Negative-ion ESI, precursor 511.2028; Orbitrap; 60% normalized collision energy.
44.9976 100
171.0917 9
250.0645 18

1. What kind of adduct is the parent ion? [M+HCOO]-
2. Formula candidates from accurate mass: C18H36F2O9S (-0.5 ppm), C14H35N4O11P (+1.3 ppm), C25H30N4O3S (+1.6 ppm), C20H30F4N4O2S (+4.4 ppm), C27H28F2N2O3 (-4.7 ppm); 119 CHNOPSFCl formulas within 5 ppm
3. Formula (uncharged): C25H30N4O3S
4. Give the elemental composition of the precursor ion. C26H31N4O5S-
5. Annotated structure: Cc1nn(-c2ccccc2)c(C)c1S(=O)(=O)N1CCC(C(=O)NCCc2ccccc2)CC1
